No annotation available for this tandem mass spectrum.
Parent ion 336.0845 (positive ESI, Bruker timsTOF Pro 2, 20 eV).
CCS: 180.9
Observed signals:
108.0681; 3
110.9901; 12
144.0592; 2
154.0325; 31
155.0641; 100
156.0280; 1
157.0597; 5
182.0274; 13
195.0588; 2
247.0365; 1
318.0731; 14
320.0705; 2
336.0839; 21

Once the [M+H]+ adduct is accounted for, M = 336.0845 - 1.0073 = 335.0772 Da.
The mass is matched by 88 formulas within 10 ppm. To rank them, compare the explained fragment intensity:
C12H18FN3O3S2 -0.4 ppm, 99%
C10H12F3N7OS -1.2 ppm, 99%
C11H13F3N5O2P +4.0 ppm, 99%
C15H17N3O2S2 +3.0 ppm, 96%
Candidate C15H17N3O2S2 preferred (+3.0 ppm, RDBE 9); candidates such as C12H18FN3O3S2 achieve the same coverage only with more heteroatom kinds.
Fragment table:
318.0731 C15H16N3OS2+, loss of water (H2O)
182.0274 C8H8NO2S+, loss of C7H10N2S
155.0641 C7H11N2S+, loss of C8H7NO2S
154.0325 C7H8NOS+, loss of C8H10N2OS
110.9901 C5H3OS+, loss of C10H15N3OS
For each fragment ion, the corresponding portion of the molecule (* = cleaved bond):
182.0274 *C(=O)C(C)NC(=O)c1cccs1
155.0641 *Nc1cc(CSC)ccn1
154.0325 *C(C)NC(=O)c1cccs1
110.9901 *C(=O)c1cccs1
Conclusion: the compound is CSCc1ccnc(NC(=O)C(C)NC(=O)c2cccs2)c1, formula C15H17N3O2S2.
